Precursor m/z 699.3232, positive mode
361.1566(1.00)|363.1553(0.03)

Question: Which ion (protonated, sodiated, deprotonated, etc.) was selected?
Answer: [2M+Na]+
Question: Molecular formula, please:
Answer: C17H26N2O3S
Question: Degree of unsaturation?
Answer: 6
Question: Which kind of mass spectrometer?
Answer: Bruker timsTOF Pro 2
Question: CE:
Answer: 40 eV
Question: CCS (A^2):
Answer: 254.7
